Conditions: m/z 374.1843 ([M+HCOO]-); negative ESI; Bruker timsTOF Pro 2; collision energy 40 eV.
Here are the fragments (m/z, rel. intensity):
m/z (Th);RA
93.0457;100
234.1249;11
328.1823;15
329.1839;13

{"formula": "C17H23N5O2", "groups": "amide; pyrazole; pyrimidine", "smiles": "CCn1cc(C2OCCCC2CNC(=O)c2cncnc2C)cn1"}
